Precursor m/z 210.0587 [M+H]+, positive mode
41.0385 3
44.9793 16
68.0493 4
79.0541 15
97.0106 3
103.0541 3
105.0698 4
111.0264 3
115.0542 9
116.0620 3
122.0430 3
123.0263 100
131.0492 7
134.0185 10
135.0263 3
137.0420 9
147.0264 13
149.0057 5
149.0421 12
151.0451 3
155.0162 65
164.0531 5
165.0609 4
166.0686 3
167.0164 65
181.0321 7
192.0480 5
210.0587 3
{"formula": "C10H11NO2S", "fragments": "181.0321 C9H9O2S+; 167.0164 C8H7O2S+; 164.0531 C9H10NS+; 155.0162 C7H7O2S+; 149.0421 C9H9S+; 149.0057 C8H5OS+; 147.0264 C9H7S+; 134.0185 C8H6S+", "rdbe": "6", "smiles": "O=C(O)c1cc2c(s1)CN(C1CC1)C2", "instrument": "Orbitrap ID-X", "collision_energy": "NCE 30%"}
